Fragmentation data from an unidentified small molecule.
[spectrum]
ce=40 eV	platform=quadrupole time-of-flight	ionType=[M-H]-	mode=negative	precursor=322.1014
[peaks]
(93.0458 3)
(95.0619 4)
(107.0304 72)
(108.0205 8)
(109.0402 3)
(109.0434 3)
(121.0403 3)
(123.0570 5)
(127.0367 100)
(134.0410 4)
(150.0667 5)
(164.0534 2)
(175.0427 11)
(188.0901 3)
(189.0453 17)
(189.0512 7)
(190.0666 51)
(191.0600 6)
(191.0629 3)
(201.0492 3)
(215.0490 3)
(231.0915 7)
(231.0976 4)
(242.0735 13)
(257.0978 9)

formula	C15H15F2N3O3
rdbe	9
groups	carboxylic acid; amide; benzene ring; pyrazole; aryl fluoride
smiles	Cc1cc(F)c(C(=O)Nc2cnn(C(C)(C)C(=O)O)c2)cc1F
